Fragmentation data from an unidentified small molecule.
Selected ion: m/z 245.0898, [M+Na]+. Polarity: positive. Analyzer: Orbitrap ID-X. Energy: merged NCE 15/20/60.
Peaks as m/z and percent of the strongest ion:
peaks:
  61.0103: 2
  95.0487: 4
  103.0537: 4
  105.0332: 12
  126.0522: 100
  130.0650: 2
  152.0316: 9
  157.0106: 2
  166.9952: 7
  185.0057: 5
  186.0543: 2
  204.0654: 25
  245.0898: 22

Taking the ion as [M+Na]+, the neutral mass is 245.0898 - 22.9892 = 222.1006 Da.
Formula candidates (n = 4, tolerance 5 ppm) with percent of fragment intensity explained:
C11H14N2O3 +0.6 ppm, 75%
C9H16F2N2S +1.6 ppm, 21%
C6H15ClN6O +4.5 ppm, 0%
C8H15FN2O4 -4.5 ppm, 64%
Best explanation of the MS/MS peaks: C11H14N2O3 (+0.6 ppm, RDBE 6).
Fragment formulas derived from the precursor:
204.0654 C11H10NO3+, loss of H4NNa
152.0316 C5H7NNaO3+, loss of C6H7N
126.0522 C4H9NNaO2+, loss of C7H5NO
105.0332 C7H5O+, loss of C4H9N2NaO2
Conclusion: 2-methyl-2-[(phenylcarbamoyl)amino]propanoic acid, C11H14N2O3, CC(C)(NC(=O)Nc1ccccc1)C(=O)O.
